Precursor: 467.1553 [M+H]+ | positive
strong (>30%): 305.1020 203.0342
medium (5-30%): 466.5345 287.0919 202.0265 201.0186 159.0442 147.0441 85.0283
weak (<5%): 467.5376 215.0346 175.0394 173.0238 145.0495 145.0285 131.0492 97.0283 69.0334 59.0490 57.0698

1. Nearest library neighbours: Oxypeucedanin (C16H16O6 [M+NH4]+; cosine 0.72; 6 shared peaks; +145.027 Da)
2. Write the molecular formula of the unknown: C22H26O11
3. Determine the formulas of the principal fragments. 305.1020 C16H17O6+; 203.0342 C11H7O4+; 202.0265 C11H6O4+
4. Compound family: Phenylpropanoids and polyketides > Coumarins and derivatives > Furanocoumarins
5. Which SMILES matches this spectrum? C1(OC(C)(C)C(O)COc2c3ccoc3cc3oc(=O)ccc23)OC(CO)C(O)C(O)C1O
6. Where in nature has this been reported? Prangos pabularia
7. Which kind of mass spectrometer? Orbitrap ID-X
8. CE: stepped or merged NCE 20/45/60
